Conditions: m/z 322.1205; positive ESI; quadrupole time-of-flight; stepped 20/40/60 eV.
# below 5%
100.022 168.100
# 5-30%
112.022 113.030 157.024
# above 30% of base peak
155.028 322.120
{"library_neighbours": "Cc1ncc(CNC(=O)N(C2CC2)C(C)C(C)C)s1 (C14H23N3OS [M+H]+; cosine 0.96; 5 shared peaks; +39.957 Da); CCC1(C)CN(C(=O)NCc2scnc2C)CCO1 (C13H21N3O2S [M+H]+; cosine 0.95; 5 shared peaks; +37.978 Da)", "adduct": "[M+H]+", "candidate_formulas": "C16H20NO4P (+0.7 ppm), C13H18F3N3OS (+3.0 ppm), C16H17F2N3S (+6.5 ppm), C15H17ClFN5 (-7.6 ppm); 53 CHNOPSFCl formulas within 10 ppm", "formula": "C13H18F3N3OS", "fragments": "155.028 C6H7N2OS+, 112.022 C5H6NS+", "groups": "urea, thiazole, trifluoromethyl", "smiles": "FC(F)(F)CCN(C(=O)NCc1cnc(C)s1)C1CCC1", "name": "3-cyclobutyl-1-[(2-methyl-1,3-thiazol-5-yl)methyl]-3-(3,3,3-trifluoropropyl)urea"}
